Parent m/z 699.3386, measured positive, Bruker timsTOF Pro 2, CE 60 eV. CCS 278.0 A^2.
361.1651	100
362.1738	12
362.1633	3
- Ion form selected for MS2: [2M+Na]+
- What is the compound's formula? C19H22N4O2
- How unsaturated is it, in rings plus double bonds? 11
